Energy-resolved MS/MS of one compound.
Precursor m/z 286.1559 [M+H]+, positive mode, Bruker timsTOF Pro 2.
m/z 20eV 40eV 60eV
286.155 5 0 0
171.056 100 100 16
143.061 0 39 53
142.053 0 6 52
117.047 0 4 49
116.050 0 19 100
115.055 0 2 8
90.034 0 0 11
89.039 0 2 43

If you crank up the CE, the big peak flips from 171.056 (C10H7N2O+) to 116.050 (C8H6N+).
1. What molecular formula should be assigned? C16H19N3O2
2. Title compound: 6-methyl-4-[4-(1H-pyrazol-1-yl)benzoyl]-1,4-oxazepane
3. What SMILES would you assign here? CC1COCCN(C(=O)c2ccc(-n3cccn3)cc2)C1
